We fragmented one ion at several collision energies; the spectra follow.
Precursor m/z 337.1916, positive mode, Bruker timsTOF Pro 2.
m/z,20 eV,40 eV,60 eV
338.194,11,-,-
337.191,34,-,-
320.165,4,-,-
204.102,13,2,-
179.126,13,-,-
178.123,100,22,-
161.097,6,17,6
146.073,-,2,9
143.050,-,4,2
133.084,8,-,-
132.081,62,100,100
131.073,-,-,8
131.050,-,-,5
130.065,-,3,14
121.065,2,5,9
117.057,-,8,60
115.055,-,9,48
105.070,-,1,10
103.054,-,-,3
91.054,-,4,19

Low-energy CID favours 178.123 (C11H16NO+), whereas high-energy CID favours 132.081 (C9H10N+).
{"adduct": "[M+H]+", "formula": "C21H24N2O2", "smiles": "COc1ccccc1C1CCN(C(=O)C2(N)Cc3ccccc3C2)C1", "name": "2-[3-(2-methoxyphenyl)pyrrolidine-1-carbonyl]-2,3-dihydro-1H-inden-2-amine"}
